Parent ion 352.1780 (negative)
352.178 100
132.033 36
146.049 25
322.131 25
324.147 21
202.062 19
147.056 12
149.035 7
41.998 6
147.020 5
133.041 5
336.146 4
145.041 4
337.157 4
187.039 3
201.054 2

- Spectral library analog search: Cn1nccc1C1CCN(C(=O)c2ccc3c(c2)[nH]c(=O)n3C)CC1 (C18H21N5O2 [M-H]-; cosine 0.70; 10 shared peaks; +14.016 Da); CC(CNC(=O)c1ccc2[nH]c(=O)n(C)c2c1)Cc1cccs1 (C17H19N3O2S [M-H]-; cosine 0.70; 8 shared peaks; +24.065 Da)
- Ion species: [M-H]-
- Monoisotopic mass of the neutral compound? 353.1852
- What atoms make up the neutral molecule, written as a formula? C19H23N5O2
- Peak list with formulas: 324.147 C17H18N5O2-, 322.131 C17H16N5O2-, 202.062 C10H8N3O2-, 147.056 C8H7N2O-, 146.049 C8H6N2O-, 133.041 C7H5N2O-, 132.033 C7H4N2O-, 41.998 CNO-
- Which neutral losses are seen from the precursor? C2H4 (ethylene) to 324.147
- Output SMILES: CCn1cc(C2CCN(C(=O)c3ccc4[nH]c(=O)n(C)c4c3)CC2)cn1
- MS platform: Orbitrap ID-X, MSn scans merged into one pseudo-MS2
- Energy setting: merged NCE 20/40/60
